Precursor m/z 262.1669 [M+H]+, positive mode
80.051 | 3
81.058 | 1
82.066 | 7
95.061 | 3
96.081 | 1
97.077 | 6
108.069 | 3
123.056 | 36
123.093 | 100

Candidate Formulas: C10H20FN5O2 (-1.8 ppm), C13H19N5O (+2.5 ppm), C13H27NS2 (+4.3 ppm), C12H23NO5 (+7.7 ppm); 7 CHNOPSFCl formulas within 10 ppm
Formula: C13H19N5O
Precursor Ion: C13H20N5O+
Fragments: 123.093 C7H11N2+; 123.056 C6H7N2O+; 97.077 C5H9N2+; 95.061 C5H7N2+
Smiles: Cc1c(C(=O)NC(C)c2cnn(C)c2C)cnn1C
Name: N-[1-(1,5-dimethyl-1H-pyrazol-4-yl)ethyl]-1,5-dimethyl-1H-pyrazole-4-carboxamide
Instrument: Bruker timsTOF Pro 2
Collision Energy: 40 eV
Ccs: 168.2
